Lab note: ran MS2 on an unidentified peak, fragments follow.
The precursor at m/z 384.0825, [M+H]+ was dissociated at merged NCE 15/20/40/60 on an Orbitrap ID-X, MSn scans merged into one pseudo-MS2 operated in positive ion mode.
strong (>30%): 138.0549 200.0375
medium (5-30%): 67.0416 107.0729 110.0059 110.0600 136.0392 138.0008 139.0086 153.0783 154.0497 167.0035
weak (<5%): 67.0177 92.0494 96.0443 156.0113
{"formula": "C16H15F2N3O4S", "groups": "methoxy; benzene ring; pyridine; imidazole", "name": "pantoprazole", "smiles": "COc1ccnc(C[S+]([O-])c2nc3ccc(OC(F)F)cc3[nH]2)c1OC"}
